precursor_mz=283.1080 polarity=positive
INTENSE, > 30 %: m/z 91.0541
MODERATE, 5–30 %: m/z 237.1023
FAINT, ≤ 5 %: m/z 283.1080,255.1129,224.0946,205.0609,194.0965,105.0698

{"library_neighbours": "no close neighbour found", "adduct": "[M+H]+", "candidate_formulas": "C8H16ClFN6O2 (0.0 ppm), C16H14N2O3 (+1.0 ppm), C9H20ClN4O2P (-1.8 ppm), C11H15ClN6O (+4.0 ppm); 17 CHNOPSFCl formulas within 5 ppm", "formula": "C16H14N2O3", "class": "Organoheterocyclic compounds > Benzopyrazoles > Indazoles", "groups": "carboxylic acid, benzene ring, pyrazole", "smiles": "c1(Cn2nc(OCC(=O)O)c3ccccc32)ccccc1", "name": "bendazac", "instrument": "Orbitrap ID-X", "collision_energy": "NCE 30%"}
